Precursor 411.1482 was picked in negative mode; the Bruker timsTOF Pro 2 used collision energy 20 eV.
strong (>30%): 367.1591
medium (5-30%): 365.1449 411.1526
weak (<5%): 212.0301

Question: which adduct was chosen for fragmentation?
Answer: [M+HCOO]-
Question: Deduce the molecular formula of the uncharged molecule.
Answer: C17H20F2N4O3
Question: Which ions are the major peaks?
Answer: 367.1591 C17H21F2N4O3-, 365.1449 C17H19F2N4O3-
Question: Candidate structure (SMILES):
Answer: CC1CN(C(=O)c2ccc3nnc(C(F)F)n3c2)CC2(CCOCC2)O1
